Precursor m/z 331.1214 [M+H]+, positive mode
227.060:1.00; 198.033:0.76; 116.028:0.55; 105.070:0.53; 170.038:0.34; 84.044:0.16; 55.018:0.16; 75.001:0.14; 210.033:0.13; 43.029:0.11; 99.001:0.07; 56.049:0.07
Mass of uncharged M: 330.1150. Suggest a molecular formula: C16H18N4O2S. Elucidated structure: Cc1nnc(NC(=O)C2CC(=O)N(C(C)c3ccccc3)C2)s1. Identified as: N-(5-methyl-1,3,4-thiadiazol-2-yl)-5-oxo-1-(1-phenylethyl)pyrrolidine-3-carboxamide. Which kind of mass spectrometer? Orbitrap ID-X, MSn scans merged into one pseudo-MS2. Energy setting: merged NCE 15/20/40/60.
